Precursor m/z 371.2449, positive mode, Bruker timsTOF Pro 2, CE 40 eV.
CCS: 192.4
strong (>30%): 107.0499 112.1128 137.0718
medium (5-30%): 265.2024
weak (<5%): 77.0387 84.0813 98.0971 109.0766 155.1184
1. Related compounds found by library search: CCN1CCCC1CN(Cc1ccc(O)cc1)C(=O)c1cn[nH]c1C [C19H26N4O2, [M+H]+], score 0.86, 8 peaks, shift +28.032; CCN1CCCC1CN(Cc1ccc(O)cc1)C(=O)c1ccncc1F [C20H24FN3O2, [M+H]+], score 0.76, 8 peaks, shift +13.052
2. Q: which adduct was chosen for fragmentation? [M+H]+
3. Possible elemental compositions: C18H31FN4O3 (-1.1 ppm), C21H30N4O2 (+2.0 ppm), C21H38OS2 (+3.3 ppm), C18H34N4O2S (-7.1 ppm), C14H35N4O5P (+8.4 ppm); 36 CHNOPSFCl formulas within 10 ppm
4. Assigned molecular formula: C21H30N4O2
5. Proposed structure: CCc1nn(C)cc1C(=O)N(Cc1ccc(O)cc1)CC1CCCN1CC
6. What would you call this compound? 3-ethyl-N-[(1-ethylpyrrolidin-2-yl)methyl]-N-[(4-hydroxyphenyl)methyl]-1-methyl-1H-pyrazole-4-carboxamide
